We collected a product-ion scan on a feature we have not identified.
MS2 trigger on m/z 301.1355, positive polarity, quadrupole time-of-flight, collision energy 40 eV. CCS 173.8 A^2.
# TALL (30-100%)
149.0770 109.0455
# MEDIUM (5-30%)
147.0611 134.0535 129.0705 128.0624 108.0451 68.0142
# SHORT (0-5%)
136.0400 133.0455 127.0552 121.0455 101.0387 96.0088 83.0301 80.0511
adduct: [M+H]+
formula: C17H17FN2O2
smiles: O=C(NC1CC(c2ccccc2F)C1)c1conc1C1CC1
